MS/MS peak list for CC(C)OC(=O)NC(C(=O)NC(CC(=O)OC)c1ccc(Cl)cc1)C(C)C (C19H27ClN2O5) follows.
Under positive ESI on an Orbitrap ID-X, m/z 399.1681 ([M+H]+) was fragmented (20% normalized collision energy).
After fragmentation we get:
strong (>30%): 116.0705
medium (5-30%): 72.0807 117.1022 144.0655 155.0258 158.1175 186.1125 197.0364 214.0631 313.1315
weak (<5%): 165.0102 203.1392
